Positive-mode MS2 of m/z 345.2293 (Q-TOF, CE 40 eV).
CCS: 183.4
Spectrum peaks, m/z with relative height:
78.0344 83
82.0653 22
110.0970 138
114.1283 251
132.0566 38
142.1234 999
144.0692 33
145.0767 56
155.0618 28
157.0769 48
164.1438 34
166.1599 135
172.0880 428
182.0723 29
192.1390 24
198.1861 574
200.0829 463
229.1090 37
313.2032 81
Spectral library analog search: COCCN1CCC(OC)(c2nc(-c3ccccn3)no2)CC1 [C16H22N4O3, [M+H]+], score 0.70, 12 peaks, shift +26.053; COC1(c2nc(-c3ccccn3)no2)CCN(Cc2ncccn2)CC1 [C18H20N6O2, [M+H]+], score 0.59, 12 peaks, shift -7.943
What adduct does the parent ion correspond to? [M+H]+
Monoisotopic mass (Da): 344.2212
Formula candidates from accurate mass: C19H28N4O2 (+2.3 ppm), C12H25FN10O (+6.8 ppm), C17H27F3N4 (+9.4 ppm); 22 CHNOPSFCl formulas within 10 ppm
Anyone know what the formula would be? C19H28N4O2
Best-matching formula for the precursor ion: C19H29N4O2+
Annotate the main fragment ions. 200.0829 C11H10N3O+, 198.1861 C12H24NO+, 172.0880 C10H10N3+, 166.1599 C11H20N+, 142.1234 C8H16NO+, 114.1283 C7H16N+, 110.0970 C7H12N+, 78.0344 C5H4N+
What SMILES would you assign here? COC1(c2nc(-c3ccccn3)no2)CCN(CCC(C)(C)C)CC1
